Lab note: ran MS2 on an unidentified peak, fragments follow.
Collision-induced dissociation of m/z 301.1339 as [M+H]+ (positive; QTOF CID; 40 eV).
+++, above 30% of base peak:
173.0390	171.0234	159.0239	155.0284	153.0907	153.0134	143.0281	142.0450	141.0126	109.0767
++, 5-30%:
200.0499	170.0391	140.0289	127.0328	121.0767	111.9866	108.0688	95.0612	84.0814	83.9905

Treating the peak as [M+H]+ leaves a neutral of 301.1339 - 1.0073 = 300.1266 Da.
How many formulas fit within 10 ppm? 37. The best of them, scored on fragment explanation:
C7H15F3N8O2 -1.3 ppm, 68%
C10H14F2N8O +2.5 ppm, 79%
C12H20N4O3S +3.4 ppm, 100%
C13H13FN8 +6.3 ppm, 78%
C14H18F2N2O3 -6.4 ppm, 67%
m/z 111.9866: C4H2NOS+ (C12H20N4O3S); unassigned (C10H14F2N8O).
Fragment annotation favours C12H20N4O3S, with a +3.4 ppm error and RDBE of 5.
Formulas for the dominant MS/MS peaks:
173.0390 C6H9N2O2S+, loss of C6H12N2O
171.0234 C6H7N2O2S+, loss of C6H14N2O
170.0391 C6H8N3OS+, loss of C6H13NO2
159.0239 C5H7N2O2S+, loss of C7H14N2O
155.0284 C6H7N2OS+, loss of C6H14N2O2
153.0134 C6H5N2OS+, loss of C6H16N2O2
143.0281 C5H7N2OS+, loss of C7H14N2O2
141.0126 C5H5N2OS+, loss of C7H16N2O2
109.0767 C6H9N2+, loss of C6H12N2O3S
Suggested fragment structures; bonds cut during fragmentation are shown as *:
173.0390 *Cn1nc(C)c(S(*)(=O)=O)c1C
171.0234 *Cn1nc(C)c(S(*)(=O)=O)c1C
159.0239 *n1nc(C)c(S(*)(=O)=O)c1C
109.0767 *Cn1nc(C)c(*)c1C
Best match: CCN(C1CC1)S(=O)(=O)c1c(C)nn(CC(N)=O)c1C [C12H20N4O3S]
